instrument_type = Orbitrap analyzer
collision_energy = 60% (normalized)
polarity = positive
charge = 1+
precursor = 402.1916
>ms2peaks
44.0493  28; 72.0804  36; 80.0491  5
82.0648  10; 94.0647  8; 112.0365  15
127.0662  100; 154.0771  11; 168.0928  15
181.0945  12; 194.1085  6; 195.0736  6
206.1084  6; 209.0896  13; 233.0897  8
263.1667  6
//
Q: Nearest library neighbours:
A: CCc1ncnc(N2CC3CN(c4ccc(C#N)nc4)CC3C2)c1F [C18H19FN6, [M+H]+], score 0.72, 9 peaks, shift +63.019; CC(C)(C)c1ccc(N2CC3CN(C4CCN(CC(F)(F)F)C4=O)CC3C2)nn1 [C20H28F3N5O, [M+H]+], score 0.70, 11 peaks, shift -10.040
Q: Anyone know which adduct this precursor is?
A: [M+H]+
Q: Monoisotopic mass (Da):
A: 401.1839
Q: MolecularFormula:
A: C18H23F4N5O
Q: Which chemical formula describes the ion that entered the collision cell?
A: C18H24F4N5O+
Q: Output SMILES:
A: CCc1ncnc(N2CC3CN(C4CCN(CC(F)(F)F)C4=O)CC3C2)c1F
